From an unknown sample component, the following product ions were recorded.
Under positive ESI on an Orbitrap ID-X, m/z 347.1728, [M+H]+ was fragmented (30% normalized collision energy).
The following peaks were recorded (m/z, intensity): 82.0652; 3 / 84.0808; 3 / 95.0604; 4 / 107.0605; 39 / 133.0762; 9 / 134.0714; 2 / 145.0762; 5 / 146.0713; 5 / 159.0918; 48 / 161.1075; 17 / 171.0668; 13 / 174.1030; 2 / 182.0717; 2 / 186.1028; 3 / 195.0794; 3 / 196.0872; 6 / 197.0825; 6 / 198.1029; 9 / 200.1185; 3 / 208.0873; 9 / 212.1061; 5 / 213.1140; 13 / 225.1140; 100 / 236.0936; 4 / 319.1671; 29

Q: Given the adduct [M+H]+, what is the neutral mass? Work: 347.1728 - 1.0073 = 346.1655 Da.
Even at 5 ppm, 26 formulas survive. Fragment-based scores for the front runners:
C18H18N8 +0.2 ppm, 100%
C15H19FN8O -3.1 ppm, 90%
C17H22F4N2O -3.8 ppm, 89%
Chosen: C18H18N8. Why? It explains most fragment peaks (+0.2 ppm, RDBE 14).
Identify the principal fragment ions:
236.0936 C13H10N5+, loss of C5H9N3
161.1075 C10H13N2+, loss of C8H6N6
159.0918 C10H11N2+, loss of C8H8N6
146.0713 C8H8N3+, loss of C10H11N5
145.0762 C9H9N2+, loss of C9H10N6
133.0762 C8H9N2+, loss of C10H10N6
107.0605 C6H7N2+, loss of C12H12N6
95.0604 C5H7N2+, loss of C13H12N6
Cleaved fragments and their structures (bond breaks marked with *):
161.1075 *CCC(C*)CNc1ccccn1
159.0918 *CCC(C*)CNc1ccccn1
107.0605 *CNc1ccccn1
95.0604 *Nc1ccccn1
Compound: c1ccc(NCC2CCN(c3nc4ccccc4n4nnnc34)C2)nc1; Formula: C18H18N8
